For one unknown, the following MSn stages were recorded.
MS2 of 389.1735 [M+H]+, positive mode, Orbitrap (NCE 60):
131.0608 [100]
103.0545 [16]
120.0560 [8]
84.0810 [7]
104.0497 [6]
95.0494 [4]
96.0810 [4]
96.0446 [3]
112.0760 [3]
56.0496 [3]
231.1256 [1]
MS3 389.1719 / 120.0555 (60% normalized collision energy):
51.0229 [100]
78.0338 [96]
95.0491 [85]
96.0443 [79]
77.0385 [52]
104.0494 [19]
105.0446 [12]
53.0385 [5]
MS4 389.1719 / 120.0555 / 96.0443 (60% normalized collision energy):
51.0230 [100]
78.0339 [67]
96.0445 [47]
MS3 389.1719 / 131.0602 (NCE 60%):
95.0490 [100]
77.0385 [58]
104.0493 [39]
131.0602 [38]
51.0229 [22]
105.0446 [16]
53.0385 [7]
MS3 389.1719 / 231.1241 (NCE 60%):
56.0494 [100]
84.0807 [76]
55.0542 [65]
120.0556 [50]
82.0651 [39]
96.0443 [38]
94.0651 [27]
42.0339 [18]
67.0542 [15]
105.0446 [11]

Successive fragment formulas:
C21H21N6O2+, minus C15H15N3O2 gives C6H6N3+
C21H21N6O2+, minus C13H14N4O2 gives C8H7N2+
C21H21N6O2+, minus C9H6N2O gives C12H15N4O+
- What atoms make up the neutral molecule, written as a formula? C21H20N6O2
- Assigned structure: O=C(Cn1ncc2ccccc21)N1CCC(c2nc(-c3ccccn3)no2)CC1
